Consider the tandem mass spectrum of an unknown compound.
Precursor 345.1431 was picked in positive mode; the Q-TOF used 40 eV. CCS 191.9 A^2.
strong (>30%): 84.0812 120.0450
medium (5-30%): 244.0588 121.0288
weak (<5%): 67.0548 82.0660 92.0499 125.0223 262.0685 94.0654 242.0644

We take [M+H]+, so the intact neutral weighs 345.1431 - 1.0073 = 344.1358 Da.
Formula: C16H19F3N2O3, +3.0 ppm, RDBE 7 (one of 71 candidates at 10 ppm).
Peak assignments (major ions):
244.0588 C11H9F3NO2+, loss of C5H11NO
121.0288 C7H5O2+, loss of C9H15F3N2O
84.0812 C5H10N+, loss of C11H10F3NO3; tetrahydropyridinium (piperidine type)
82.0660 C5H8N+, loss of C11H12F3NO3
67.0548 C5H7+, loss of C11H13F3N2O3
The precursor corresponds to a C16H19F3N2O3 species with structure O=C(CCC(F)(F)F)Nc1ccc(C(=O)OC2CCNCC2)cc1.
